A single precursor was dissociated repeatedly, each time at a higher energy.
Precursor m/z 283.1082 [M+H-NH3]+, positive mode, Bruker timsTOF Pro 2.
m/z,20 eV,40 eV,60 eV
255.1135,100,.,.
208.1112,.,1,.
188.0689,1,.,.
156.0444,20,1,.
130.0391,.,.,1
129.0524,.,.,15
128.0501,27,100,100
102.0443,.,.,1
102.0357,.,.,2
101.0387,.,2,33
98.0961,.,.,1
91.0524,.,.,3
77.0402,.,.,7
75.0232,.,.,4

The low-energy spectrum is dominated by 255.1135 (C15H15N2O2+), the high-energy spectrum by 128.0501 (C9H6N+).
{"formula": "C16H17N3O3", "smiles": "COC1CC(C(N)=O)N(C(=O)c2nccc3ccccc23)C1"}
